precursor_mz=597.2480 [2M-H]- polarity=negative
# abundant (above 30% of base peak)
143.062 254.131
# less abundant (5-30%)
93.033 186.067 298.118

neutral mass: 299.1270
formula: C16H17N3O3
precursor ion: C32H33N6O6-
smiles: O=C(O)C1CCCN(C(=O)c2cncn2-c2ccccc2)C1
instrument: Bruker timsTOF Pro 2
collision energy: 60 eV
ccs: 233.5
